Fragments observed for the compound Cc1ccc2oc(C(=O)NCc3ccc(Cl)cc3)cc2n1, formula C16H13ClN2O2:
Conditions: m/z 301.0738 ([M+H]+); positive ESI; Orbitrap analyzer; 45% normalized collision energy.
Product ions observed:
m_z = np.array([79.054, 106.065, 124.076, 125.015, 134.060, 160.039, 162.055, 189.066, 301.074])
relInt = np.array([3, 5, 4, 10, 100, 2, 24, 3, 36])
ion = ["C6H7+", "C7H8N+", "", "C7H6Cl+", "C8H8NO+", "C9H6NO2+", "C9H8NO2+", "C10H9N2O2+", "C16H14ClN2O2+"]
